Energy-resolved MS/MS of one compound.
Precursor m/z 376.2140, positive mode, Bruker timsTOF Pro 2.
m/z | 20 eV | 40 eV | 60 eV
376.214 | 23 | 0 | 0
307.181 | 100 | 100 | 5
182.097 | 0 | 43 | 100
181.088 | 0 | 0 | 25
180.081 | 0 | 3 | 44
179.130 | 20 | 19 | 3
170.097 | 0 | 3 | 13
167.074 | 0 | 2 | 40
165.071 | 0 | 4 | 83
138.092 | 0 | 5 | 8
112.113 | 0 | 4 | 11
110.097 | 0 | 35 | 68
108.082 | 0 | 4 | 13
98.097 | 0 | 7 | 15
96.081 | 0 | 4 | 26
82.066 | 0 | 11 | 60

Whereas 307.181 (C20H23N2O+) is the most intense fragment under gentle conditions, 182.097 (C13H12N+) prevails under harsh ones.
Question: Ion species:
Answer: [M+H]+
Question: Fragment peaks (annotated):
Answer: 307.181 C20H23N2O+, 182.097 C13H12N+, 181.088 C13H11N+, 180.081 C13H10N+, 179.130 C9H15N4+, 170.097 C12H12N+, 167.074 C12H9N+, 112.113 C7H14N+
Question: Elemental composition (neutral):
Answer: C22H25N5O
Question: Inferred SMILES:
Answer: O=C(CN1CCC(Cn2ccnn2)CC1)Nc1ccccc1-c1ccccc1
Question: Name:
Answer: N-{[1,1'-biphenyl]-2-yl}-2-{4-[(1H-1,2,3-triazol-1-yl)methyl]piperidin-1-yl}acetamide
